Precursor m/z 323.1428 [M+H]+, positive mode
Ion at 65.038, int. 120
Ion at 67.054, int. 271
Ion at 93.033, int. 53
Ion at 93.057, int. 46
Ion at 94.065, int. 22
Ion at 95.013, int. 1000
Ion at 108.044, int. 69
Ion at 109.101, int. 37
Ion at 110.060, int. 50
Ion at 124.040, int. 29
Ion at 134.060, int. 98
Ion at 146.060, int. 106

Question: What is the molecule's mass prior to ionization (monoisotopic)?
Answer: 322.1351
Question: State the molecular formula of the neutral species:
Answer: C16H22N2O3S
Question: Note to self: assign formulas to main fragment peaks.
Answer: 134.060 C8H8NO+, 67.054 C5H7+, 65.038 C5H5+
Question: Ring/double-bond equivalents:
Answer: 7
Question: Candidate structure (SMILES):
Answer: CC(=O)Nc1ccc(S(=O)(=O)NCC2CC3CCC2C3)cc1
Question: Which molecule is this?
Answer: N-(4-{[(bicyclo[2.2.1]hept-2-ylmethyl)amino]sulfonyl}phenyl)acetamide
Question: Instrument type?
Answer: Orbitrap ID-X
Question: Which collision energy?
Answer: NCE 60%
